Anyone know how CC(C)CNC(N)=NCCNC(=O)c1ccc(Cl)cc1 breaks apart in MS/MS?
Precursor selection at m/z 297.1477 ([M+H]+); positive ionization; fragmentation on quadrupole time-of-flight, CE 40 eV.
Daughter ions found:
111.0004 [12]
116.1191 [5]
138.9952 [100]
182.0374 [92]
